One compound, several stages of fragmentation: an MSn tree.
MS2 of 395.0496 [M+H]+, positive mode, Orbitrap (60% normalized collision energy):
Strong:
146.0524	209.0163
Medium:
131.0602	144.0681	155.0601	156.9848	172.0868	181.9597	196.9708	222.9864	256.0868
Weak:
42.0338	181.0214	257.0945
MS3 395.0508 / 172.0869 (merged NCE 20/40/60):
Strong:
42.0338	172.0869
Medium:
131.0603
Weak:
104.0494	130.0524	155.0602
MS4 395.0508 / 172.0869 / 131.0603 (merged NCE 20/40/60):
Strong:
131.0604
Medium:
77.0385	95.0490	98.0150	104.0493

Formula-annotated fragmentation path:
C19H16BrN4O+, minus C9H6BrNO gives C10H10N3+, minus C2H3N gives C8H7N2+
1. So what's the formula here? C19H15BrN4O
2. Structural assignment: CC(=O)N1N=C(c2ccc(Br)cc2)CC1c1ccc2nccnc2c1
